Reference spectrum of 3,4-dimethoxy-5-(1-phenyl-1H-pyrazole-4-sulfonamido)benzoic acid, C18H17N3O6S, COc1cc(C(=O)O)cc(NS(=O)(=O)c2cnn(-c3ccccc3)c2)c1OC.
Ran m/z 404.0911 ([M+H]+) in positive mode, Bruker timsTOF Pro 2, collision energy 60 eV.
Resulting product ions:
164.0347	100	C8H6NO3+
136.0400	65	C7H6NO2+
182.0448	62	C8H8NO4+
110.0611	13
143.0613	13	C9H7N2+
134.0231	8	C7H4NO2+
106.0280	8
179.0568	7
142.0516	5
197.0674	5	C9H11NO4+
108.0440	5
196.0781	5
108.0395	5
138.0547	5	C7H8NO2+
223.0800	4
119.0315	4
